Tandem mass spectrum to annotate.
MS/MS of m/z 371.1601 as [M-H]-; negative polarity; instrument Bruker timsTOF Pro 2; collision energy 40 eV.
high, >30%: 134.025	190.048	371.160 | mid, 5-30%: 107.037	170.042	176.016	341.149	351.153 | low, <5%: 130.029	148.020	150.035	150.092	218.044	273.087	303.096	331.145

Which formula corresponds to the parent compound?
C18H23F3N2O3
Report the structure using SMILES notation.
C1CCC(N2CCOCC2C(=O)Nc2cccc(OCC(F)(F)F)c2)C1
